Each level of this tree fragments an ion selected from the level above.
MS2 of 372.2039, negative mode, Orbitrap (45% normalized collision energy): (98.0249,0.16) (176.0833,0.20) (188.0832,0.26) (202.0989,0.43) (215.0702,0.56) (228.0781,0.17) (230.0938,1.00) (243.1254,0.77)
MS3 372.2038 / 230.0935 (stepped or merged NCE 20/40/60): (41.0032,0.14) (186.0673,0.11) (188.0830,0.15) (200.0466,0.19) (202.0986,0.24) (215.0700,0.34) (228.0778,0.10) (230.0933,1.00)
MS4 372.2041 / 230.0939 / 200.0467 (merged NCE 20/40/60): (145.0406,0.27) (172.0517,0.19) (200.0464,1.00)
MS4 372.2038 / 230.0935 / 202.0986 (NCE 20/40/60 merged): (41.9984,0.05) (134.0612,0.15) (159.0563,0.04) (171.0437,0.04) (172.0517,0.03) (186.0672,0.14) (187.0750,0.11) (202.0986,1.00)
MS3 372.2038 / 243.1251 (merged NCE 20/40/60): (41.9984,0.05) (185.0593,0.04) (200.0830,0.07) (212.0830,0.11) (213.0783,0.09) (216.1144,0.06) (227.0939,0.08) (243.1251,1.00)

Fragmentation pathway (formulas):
C19H26N5O3-, minus C7H14N2O gives C12H12N3O2-, minus C2H6 gives C10H6N3O2-
C19H26N5O3-, minus C7H14N2O gives C12H12N3O2-, minus CO gives C11H12N3O-
C19H26N5O3-, minus C6H11NO2 gives C13H15N4O-
1. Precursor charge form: [M-H]-
2. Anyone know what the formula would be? C19H27N5O3
3. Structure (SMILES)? Cc1nn(C)c2[nH]c(=O)c(CCC(=O)NCC(=O)N3CCCCC3)c(C)c12
